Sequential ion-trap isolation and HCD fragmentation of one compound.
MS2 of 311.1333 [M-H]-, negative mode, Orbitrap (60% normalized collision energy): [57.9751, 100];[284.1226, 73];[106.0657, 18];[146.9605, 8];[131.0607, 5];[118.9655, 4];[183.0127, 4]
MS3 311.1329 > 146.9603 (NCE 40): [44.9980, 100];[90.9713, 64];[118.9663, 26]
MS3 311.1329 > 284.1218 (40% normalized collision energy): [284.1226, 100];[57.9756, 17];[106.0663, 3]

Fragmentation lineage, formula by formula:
C17H19N4S- -(CHN)-> C16H18N3S-
FORMULA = C17H20N4S
SMILES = C1CCCCC12C(Nc1cccc(C)c1)=NC(=S)N2CC#N
